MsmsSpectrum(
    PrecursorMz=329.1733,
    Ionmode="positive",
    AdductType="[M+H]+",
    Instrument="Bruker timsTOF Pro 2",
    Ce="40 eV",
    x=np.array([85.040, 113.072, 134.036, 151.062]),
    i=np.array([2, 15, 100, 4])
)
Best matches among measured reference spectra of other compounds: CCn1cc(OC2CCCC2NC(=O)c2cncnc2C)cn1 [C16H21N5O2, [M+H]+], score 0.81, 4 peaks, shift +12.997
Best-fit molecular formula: C16H20N6O2
Precursor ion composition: C16H21N6O2+
Canonical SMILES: CCn1cc(OC2CCCC2NC(=O)c2cnn(C)c2C#N)cn1
